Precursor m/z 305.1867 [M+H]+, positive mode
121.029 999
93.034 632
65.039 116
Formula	C17H24N2O3
Fragments	121.029 C7H5O2+, 93.034 C6H5O+, 65.039 C5H5+
Smiles	CC(C)COc1ccc(C(=O)N2CCC(C(N)=O)CC2)cc1
Instrument	Bruker timsTOF Pro 2
Collision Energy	60 eV
Ccs	180.3
